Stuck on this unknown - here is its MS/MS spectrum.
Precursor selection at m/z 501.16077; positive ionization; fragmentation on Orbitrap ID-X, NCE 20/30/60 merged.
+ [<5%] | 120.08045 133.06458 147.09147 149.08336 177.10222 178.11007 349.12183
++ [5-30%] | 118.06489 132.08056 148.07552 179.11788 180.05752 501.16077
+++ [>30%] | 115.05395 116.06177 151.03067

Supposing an [M+H]+ ion, M works out to 501.16077 - 1.0073 = 500.1535 Da.
Formula: C26H29ClN2O4S, -0.3 ppm, RDBE 13 (one of 219 candidates at 5 ppm).
Can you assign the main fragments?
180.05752 C10H11ClN+, loss of C16H19NO4S
179.11788 C10H15N2O+, loss of C16H15ClO3S
178.11007 C10H14N2O+, loss of C16H16ClO3S
151.03067 C9H8Cl+, loss of C17H22N2O4S
148.07552 C9H10NO+, loss of C17H20ClNO3S
132.08056 C9H10N+, loss of C17H20ClNO4S
118.06489 C8H8N+, loss of C18H22ClNO4S
116.06177 C9H8+, loss of C17H22ClN2O4S
115.05395 C9H7+, loss of C17H23ClN2O4S
The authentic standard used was kn-93, C26H29ClN2O4S, SMILES COc1ccc(S(=O)(=O)N(CCO)c2ccccc2CN(C)CC=Cc2ccc(Cl)cc2)cc1.
Assigned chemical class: Benzene and substituted derivatives / Sulfanilides
